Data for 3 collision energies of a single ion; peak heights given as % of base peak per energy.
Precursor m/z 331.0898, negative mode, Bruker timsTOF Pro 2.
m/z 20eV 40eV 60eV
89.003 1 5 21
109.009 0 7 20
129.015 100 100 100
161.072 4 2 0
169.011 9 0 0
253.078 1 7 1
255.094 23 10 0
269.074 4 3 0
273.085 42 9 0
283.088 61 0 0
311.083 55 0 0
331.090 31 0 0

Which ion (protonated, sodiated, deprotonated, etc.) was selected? [M-H]-. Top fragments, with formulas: 311.083 C17H12FN2O3-; 283.088 C16H12FN2O2-; 273.085 C15H11F2N2O-; 255.094 C15H12FN2O-; 129.015 C6H3F2O-; 109.009 C6H2FO-; 89.003 C6HO-. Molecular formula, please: C17H14F2N2O3. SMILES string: O=C(COc1cc(F)ccc1F)Nc1ccc2c(c1)CCC(=O)N2.
